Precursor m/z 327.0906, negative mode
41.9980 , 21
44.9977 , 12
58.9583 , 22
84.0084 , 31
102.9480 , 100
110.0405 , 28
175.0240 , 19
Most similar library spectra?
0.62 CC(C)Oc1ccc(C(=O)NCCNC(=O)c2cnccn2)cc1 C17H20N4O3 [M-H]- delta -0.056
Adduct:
[M-H]-
Monoisotopic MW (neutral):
328.0979
Identify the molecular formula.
C18H17ClN2O2
Assigned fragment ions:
84.0084 C3H2NO2-; 41.9980 CNO-
What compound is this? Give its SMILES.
Cn1cc(C(O)CNC(=O)c2cccc(Cl)c2)c2ccccc21
Instrument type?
Orbitrap ID-X
Which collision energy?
NCE 60
